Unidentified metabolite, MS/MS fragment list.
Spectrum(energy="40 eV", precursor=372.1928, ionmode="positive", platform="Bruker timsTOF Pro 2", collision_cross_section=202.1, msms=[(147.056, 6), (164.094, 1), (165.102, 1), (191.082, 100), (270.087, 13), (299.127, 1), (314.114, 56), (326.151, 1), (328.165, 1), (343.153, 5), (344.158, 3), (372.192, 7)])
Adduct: [M+H]+
Formula: C20H25N3O4
Smiles: CCOc1ccc(OCC)c(NC(=O)c2ccc(N3CCOCC3)nc2)c1
